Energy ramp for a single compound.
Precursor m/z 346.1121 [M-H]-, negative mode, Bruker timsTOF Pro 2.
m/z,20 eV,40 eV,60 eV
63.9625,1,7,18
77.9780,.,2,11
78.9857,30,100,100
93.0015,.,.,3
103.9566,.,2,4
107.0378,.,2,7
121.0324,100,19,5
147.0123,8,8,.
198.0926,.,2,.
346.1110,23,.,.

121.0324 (C4H9O2S-) rules the low-energy spectrum, and 78.9857 (CH3O2S-) rules the high-energy one.
Major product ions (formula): 121.0324 C4H9O2S-; 78.9857 CH3O2S-; 77.9780 CH2O2S-; 63.9625 O2S-. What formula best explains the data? C18H21NO4S. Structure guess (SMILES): c1(Oc2ccc(NC(=O)CS(=O)(=O)CCC)cc2)ccc(C)cc1.
